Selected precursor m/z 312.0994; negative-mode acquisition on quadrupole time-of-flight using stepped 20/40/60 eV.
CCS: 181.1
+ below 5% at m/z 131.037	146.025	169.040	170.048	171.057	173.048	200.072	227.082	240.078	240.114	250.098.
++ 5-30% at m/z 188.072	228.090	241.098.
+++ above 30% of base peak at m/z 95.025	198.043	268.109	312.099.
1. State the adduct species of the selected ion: [M-H]-
2. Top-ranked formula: C16H15N3O4
3. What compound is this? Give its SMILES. O=C(O)C1CCCN1C(=O)c1cccc(Oc2cnccn2)c1
